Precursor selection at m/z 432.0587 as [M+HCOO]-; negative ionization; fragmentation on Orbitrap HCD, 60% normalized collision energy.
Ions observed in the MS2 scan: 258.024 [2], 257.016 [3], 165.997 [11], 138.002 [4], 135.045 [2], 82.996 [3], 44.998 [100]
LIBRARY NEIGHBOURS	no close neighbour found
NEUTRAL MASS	387.0599
CANDIDATE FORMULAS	C15H14FNO10 (+0.8 ppm), C19H17NO4S2 (+1.5 ppm), C16H13ClF3N3O3 (+1.9 ppm); 87 CHNOPSFCl formulas within 5 ppm
FORMULA	C19H17NO4S2
FRAGMENTS	165.997 C7H4NO2S-, 138.002 C6H4NOS-
GROUPS	amide; alcohol; benzene ring; thiophene
SMILES	O=C(NCC(O)(c1ccsc1)c1cccs1)c1cccc2c1OCCO2
